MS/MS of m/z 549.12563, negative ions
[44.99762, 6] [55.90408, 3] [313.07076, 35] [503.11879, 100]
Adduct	[M+HCOO]-
Formula	C24H24O12
Fragments	503.11879 C24H23O12-; 313.07076 C17H13O6-; 44.99762 CHO2-
Smiles	COC(=O)C1OC(Oc2cc3oc(-c4ccc(OC)cc4)cc(=O)c3c(O)c2OC)C(O)C(O)C1O
Name	Comanthosid A
Reported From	Comanthosphace japonica
Instrument	Orbitrap ID-X
Collision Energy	NCE 15%
